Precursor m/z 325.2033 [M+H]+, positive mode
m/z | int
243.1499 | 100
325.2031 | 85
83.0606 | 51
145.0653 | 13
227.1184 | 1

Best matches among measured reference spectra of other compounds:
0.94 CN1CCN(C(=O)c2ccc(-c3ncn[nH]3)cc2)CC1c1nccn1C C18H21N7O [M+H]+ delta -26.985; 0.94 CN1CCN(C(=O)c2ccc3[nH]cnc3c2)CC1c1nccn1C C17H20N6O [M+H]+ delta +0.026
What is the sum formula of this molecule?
C19H24N4O
Fragment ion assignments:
243.1499 C15H19N2O+; 145.0653 C10H9O+; 83.0606 C4H7N2+
Which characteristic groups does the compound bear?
amide; tertiary amine; benzene ring; piperazine; imidazole
Give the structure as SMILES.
CN1CCN(C(=O)c2cccc3c2CCC3)CC1c1nccn1C
Instrument:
Bruker timsTOF Pro 2
CE:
20 eV
Collision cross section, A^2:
176.5
